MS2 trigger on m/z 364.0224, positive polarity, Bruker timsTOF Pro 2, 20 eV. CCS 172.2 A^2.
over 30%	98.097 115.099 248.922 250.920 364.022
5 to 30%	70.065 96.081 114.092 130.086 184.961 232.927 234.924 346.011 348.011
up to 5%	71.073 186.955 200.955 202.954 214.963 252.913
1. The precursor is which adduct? [M+H]+
2. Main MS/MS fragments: 346.011 C13H17BrNO3S+, 248.922 C7H6BrO3S+, 232.927 C7H6BrO2S+, 184.961 C7H6BrO+, 115.099 C6H13NO+, 114.092 C6H12NO+, 98.097 C6H12N+, 70.065 C4H8N+
3. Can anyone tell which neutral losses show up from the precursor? H2O (water) to 346.011
4. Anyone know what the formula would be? C13H18BrNO4S
5. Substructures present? methoxy, sulfonamide, benzene ring, morpholine, aryl bromide
6. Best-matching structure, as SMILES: O(C)c1ccc(S(=O)(=O)N2CC(C)OC(C)C2)cc1Br
